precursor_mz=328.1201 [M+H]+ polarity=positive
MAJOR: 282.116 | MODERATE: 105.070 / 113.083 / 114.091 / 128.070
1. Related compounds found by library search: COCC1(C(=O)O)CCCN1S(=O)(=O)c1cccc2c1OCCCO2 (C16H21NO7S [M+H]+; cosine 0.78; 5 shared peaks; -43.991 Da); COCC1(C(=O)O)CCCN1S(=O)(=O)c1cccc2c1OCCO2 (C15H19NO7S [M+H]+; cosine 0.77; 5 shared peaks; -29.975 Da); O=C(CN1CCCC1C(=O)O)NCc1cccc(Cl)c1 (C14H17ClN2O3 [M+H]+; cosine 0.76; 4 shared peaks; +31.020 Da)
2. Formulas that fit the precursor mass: C9H19F5N3O2P (-2.1 ppm), C19H13N5O (+2.5 ppm), C15H21NO5S (-3.7 ppm); 25 CHNOPSFCl formulas within 5 ppm
3. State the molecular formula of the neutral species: C15H21NO5S
4. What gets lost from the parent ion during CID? CH2O2 (formic acid (or H2O + CO)) to 282.116
5. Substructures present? carboxylic acid, sulfonamide, benzene ring
6. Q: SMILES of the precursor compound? CCc1ccccc1S(=O)(=O)NC(CC1CCOC1)C(=O)O
7. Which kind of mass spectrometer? Orbitrap ID-X
8. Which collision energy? NCE 20
